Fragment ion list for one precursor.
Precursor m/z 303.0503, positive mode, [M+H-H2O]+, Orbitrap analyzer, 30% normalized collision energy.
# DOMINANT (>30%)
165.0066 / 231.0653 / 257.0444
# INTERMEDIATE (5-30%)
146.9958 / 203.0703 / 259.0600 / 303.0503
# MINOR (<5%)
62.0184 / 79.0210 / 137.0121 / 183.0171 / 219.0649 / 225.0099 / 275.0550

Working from [M+H-H2O]+: M = 303.0503 + 17.0033 = 320.0536 Da.
43 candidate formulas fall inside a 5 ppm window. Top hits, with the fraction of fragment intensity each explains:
C11H8F4N4O3 +1.0 ppm, 39%
C15H12O8 +1.2 ppm, 75%
C13H14F2O5S +1.8 ppm, 78%
C11H16F4O2S2 +2.5 ppm, 56%
C9H19ClFN2O3PS +2.9 ppm, 32%
Fragment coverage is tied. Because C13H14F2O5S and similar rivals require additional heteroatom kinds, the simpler C15H12O8 is chosen (+1.2 ppm; RDBE 10).
Main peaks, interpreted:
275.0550 C14H11O6+, loss of carbon monoxide (CO)
259.0600 C14H11O5+, loss of carbon dioxide (CO2)
257.0444 C14H9O5+, loss of formic acid (or H2O + CO) (CH2O2)
231.0653 C13H11O4+, loss of C2O3
219.0649 C12H11O4+, loss of C3O3
203.0703 C12H11O3+, loss of C3O4
Product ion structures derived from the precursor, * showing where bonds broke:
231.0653 *c1cc(C)c(-c2cc(OC)cc(O)c2*)c(=O)o1
Assigned: alternarian acid / C15H12O8 / COc1cc(O)c(C(=O)O)c(-c2c(C)cc(C(=O)O)oc2=O)c1
Name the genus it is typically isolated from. Alternaria
